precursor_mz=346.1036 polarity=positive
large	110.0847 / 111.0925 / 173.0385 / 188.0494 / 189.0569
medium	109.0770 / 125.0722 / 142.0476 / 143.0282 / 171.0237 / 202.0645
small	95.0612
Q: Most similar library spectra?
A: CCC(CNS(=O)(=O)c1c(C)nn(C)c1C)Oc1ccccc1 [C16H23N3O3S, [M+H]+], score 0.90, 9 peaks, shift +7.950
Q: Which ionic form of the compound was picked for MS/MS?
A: [M+H]+
Q: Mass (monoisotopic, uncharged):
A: 345.0959
Q: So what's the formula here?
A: C14H17F2N3O3S
Q: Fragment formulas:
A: 202.0645 C7H12N3O2S+; 142.0476 C7H6F2N+; 111.0925 C6H11N2+; 110.0847 C6H10N2+
Q: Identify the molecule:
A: N-[2-(3,4-difluorophenoxy)ethyl]-1,3,5-trimethyl-1H-pyrazole-4-sulfonamide
Q: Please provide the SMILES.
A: Cc1nn(C)c(C)c1S(=O)(=O)NCCOc1ccc(F)c(F)c1
Q: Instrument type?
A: Bruker timsTOF Pro 2
Q: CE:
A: 40 eV
Q: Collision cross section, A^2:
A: 238.5
